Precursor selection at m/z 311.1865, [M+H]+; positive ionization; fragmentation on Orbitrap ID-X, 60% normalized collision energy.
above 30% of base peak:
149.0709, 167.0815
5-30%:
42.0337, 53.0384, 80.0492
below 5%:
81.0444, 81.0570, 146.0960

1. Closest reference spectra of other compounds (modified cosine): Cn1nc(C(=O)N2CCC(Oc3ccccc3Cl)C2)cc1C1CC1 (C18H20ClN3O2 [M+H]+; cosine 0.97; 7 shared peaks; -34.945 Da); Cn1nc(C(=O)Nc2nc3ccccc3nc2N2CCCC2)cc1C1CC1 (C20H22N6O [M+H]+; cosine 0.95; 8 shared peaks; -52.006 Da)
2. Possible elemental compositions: C18H22N4O (-0.4 ppm), C18H30S2 (+1.1 ppm), C15H31FOS2 (-2.6 ppm), C15H23FN4O2 (-4.1 ppm); 12 CHNOPSFCl formulas within 5 ppm
3. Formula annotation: C18H22N4O
4. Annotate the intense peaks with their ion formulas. 149.0709 C8H9N2O+; 80.0492 C5H6N+; 53.0384 C4H5+
5. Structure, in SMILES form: Cn1nc(C(=O)N2CCC(c3ccccn3)CC2)cc1C1CC1
